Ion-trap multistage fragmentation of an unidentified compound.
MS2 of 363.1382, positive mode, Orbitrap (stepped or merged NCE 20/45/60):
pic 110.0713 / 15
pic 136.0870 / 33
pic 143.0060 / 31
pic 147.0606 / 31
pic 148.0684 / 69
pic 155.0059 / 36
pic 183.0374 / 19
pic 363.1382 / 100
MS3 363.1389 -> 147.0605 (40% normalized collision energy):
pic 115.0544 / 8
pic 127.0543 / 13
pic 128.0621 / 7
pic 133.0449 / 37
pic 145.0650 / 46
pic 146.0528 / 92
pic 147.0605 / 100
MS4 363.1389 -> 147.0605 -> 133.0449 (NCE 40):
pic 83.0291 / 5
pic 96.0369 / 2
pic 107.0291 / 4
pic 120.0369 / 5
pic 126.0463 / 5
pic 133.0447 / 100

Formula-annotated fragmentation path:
C18H21ClFN4O+ -(C8H13ClN4O)-> C10H8F+ -(CH2)-> C9H6F+
adduct: [M+H]+
formula: C18H20ClFN4O
smiles: C1CC1(CNC(=O)C1CCc2nnc(C)n2C1)c1ccc(F)cc1Cl
